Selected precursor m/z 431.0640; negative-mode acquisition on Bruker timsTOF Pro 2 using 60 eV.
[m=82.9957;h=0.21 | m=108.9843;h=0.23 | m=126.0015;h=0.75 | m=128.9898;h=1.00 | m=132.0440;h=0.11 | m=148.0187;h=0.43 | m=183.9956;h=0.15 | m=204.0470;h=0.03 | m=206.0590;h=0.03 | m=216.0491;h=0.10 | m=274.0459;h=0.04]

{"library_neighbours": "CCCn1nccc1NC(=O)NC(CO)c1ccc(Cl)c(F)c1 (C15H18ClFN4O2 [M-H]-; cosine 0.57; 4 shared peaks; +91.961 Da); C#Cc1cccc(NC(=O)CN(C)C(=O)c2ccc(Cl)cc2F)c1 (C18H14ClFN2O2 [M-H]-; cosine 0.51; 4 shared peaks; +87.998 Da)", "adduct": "[M-H]-", "neutral_mass": "432.0711", "formula": "C21H18ClFN2O3S", "precursor_ion": "C21H17ClFN2O3S-", "smiles": "O=C(NC(CO)c1ccc(Cl)c(F)c1)c1ccc(CNC(=O)c2cccs2)cc1"}
